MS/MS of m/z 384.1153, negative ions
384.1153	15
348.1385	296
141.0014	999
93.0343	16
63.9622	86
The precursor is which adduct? [M+Cl]-. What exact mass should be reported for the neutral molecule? 349.1460. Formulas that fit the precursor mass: C17H23N3O3S (-0.3 ppm), C14H27ClF3NOS (+1.4 ppm), C12H26F3N3OS2 (-3.0 ppm), C12H18F3N7O2 (-4.3 ppm); 31 CHNOPSFCl formulas within 5 ppm. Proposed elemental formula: C17H23N3O3S. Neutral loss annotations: ClH (hydrogen chloride) to 348.1385. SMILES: Cc1cc(NC(=O)CCCS(=O)(=O)c2ccccc2)n(C(C)C)n1. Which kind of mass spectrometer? Orbitrap ID-X, MSn scans merged into one pseudo-MS2. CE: stepped or merged NCE 15/20/40/60.
